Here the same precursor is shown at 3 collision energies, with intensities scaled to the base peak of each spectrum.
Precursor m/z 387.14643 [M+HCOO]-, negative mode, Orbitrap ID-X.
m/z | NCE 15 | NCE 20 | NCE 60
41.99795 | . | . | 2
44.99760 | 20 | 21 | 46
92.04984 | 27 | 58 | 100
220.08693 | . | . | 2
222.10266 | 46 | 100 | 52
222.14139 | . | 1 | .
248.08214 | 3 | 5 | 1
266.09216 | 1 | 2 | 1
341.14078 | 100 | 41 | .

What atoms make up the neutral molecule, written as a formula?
C21H18N4O
Canonical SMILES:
Cc1ccn2cc(-c3cccc(NC(=O)Nc4ccccc4)c3)nc2c1
